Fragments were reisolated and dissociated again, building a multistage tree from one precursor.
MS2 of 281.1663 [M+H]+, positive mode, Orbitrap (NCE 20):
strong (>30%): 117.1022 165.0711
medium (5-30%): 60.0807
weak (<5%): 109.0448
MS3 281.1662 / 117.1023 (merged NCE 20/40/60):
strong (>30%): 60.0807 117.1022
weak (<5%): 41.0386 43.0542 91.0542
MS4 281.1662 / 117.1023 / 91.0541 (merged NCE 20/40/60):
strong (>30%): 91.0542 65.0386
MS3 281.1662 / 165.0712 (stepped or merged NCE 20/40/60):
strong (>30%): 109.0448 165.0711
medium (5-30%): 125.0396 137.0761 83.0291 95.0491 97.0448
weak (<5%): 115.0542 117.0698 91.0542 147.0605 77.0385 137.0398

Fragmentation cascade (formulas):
C15H22FN2O2+, minus C10H9FO gives C5H13N2O+
C15H22FN2O2+, minus C5H12N2O gives C10H10FO+
- Provide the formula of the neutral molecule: C15H21FN2O2
- Which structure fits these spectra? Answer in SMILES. CC(C)NC(=O)CNC1CCCOc2ccc(F)cc21
